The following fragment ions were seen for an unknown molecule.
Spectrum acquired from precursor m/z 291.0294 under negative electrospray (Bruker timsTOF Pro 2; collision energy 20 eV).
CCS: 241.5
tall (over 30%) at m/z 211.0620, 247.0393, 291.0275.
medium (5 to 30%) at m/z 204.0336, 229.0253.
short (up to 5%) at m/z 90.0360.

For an [M-H]- ion, the uncharged species has mass 291.0294 + 1.0073 = 292.0367 Da.
formula_candidates=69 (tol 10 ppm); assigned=C12H9ClN4O3; error=+1.2 ppm; rdbe=10
Top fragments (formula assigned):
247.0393 C11H8ClN4O-, loss of carbon dioxide (CO2)
211.0620 C11H7N4O-, loss of CHClO2
204.0336 C10H7ClN3-, loss of C2HNO3
Conclusion: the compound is Nc1nccnc1C(=O)Nc1cc(Cl)cc(C(=O)O)c1, formula C12H9ClN4O3.
